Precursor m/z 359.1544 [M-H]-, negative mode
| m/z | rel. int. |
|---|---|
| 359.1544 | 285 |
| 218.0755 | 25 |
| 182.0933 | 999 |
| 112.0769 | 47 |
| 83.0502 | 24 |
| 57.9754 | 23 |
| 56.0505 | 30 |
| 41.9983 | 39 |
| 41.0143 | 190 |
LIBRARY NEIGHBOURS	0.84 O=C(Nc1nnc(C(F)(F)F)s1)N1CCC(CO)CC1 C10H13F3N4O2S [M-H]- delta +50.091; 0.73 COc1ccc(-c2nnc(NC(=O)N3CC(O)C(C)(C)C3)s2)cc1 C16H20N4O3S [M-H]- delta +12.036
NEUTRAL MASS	360.1620
FORMULA	C18H24N4O2S
PRECURSOR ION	C18H23N4O2S-
FRAGMENTS	112.0769 C6H10NO-, 56.0505 C3H6N-, 41.9983 CNO-, 41.0143 CHN2-
GROUPS	alcohol; urea; benzene ring; piperidine
SMILES	CC(C)(c1ccccc1)c1nnc(NC(=O)N2CCCC(CO)C2)s1
INSTRUMENT	Orbitrap ID-X, MSn scans merged into one pseudo-MS2
COLLISION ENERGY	stepped or merged NCE 20/40/45/60
